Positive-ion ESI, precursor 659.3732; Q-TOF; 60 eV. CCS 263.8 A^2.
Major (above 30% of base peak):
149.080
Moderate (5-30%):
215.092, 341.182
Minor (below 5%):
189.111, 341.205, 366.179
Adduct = [2M+Na]+
Formula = C14H22N8O
Fragments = 341.182 C14H22N8NaO+, 189.111 C8H14N4Na+, 149.080 C5H10N4Na+
Rdbe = 8
Smiles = O=C(NCCCc1nc[nH]n1)Nc1ncn(C2CCCCC2)n1
